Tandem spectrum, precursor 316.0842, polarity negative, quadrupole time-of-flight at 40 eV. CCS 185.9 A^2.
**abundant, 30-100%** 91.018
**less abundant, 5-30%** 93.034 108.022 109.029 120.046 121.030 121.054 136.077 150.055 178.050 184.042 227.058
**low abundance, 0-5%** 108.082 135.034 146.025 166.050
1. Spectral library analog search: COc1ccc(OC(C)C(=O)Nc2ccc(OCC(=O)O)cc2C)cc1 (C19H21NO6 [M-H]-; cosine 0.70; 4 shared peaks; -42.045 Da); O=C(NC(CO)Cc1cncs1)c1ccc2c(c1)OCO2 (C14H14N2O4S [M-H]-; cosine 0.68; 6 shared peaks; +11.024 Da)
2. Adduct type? [M-H]-
3. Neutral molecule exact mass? 317.0899
4. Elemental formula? C16H15NO6
5. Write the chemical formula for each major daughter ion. 121.054 C7H7NO-; 121.030 C7H5O2-; 109.029 C6H5O2-; 108.022 C6H4O2-; 91.018 C6H3O-
6. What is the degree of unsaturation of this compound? 10
7. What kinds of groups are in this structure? carboxylic acid, amide, benzene ring, furan
8. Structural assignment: Cc1oc(CN(C)C(=O)c2cccc3c2OCO3)cc1C(=O)O
